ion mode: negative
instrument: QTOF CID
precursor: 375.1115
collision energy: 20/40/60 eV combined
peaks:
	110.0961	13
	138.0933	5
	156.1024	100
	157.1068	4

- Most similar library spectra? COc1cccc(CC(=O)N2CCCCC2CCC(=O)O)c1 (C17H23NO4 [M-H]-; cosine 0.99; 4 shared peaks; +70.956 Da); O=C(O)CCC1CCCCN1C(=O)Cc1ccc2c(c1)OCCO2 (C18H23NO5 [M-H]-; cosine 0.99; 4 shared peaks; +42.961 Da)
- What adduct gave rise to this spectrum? [M-H]-
- Monoisotopic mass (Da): 376.1190
- Possible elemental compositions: C19H21ClN2O4 (-0.6 ppm), C15H22FN2O6P (-3.1 ppm), C13H27F2N2O2PS2 (-8.5 ppm); 130 CHNOPSFCl formulas within 10 ppm
- Provide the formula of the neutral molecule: C19H21ClN2O4
- Fragment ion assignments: 156.1024 C8H14NO2-, 138.0933 C8H12NO-, 110.0961 C7H12N-
- How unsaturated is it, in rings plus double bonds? 10
- Best-matching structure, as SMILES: O=C(O)CCC1CCCCN1C(=O)Cc1coc(-c2ccc(Cl)cc2)n1
